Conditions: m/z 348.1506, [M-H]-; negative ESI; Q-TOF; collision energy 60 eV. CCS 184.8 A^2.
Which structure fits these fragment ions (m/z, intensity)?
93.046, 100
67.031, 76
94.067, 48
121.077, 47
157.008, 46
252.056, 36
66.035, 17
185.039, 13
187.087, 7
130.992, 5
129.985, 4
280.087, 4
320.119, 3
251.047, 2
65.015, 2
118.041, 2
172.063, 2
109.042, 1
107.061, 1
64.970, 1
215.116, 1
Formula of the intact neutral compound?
C16H23N5O2S
Any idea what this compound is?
1-cyclobutyl-N-(1-cyclopentyl-5-methyl-1H-pyrazol-4-yl)-1H-pyrazole-5-sulfonamide
Any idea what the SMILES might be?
Cc1c(NS(=O)(=O)c2ccnn2C2CCC2)cnn1C1CCCC1
